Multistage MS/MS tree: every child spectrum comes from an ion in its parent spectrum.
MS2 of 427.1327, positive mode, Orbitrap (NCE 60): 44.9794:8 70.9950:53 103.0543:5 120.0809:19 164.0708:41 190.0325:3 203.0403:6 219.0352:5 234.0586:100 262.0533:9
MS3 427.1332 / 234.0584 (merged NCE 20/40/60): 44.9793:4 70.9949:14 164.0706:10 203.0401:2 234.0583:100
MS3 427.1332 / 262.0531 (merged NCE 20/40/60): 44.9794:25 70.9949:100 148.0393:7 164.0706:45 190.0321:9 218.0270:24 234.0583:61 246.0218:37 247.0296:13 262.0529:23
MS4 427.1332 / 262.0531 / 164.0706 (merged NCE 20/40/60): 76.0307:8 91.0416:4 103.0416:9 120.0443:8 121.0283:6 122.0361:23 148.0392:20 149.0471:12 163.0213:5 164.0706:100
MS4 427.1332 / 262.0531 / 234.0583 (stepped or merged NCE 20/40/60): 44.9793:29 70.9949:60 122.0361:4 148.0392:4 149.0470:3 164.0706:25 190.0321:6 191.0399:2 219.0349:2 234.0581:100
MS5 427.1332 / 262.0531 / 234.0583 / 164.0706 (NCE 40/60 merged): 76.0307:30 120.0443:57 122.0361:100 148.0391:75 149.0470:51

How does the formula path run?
C22H23N2O5S+, minus C10H11NO3 gives C12H12NO2S+
C22H23N2O5S+, minus C9H11NO2 gives C13H12NO3S+, minus C4H2OS gives C9H10NO2+
C22H23N2O5S+, minus C9H11NO2 gives C13H12NO3S+, minus CO gives C12H12NO2S+, minus C3H2S gives C9H10NO2+
Adduct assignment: [M+H]+. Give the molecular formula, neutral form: C22H22N2O5S. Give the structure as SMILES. COc1cccc(-c2nc(CC(=O)NC(Cc3ccccc3)C(=O)O)cs2)c1OC.
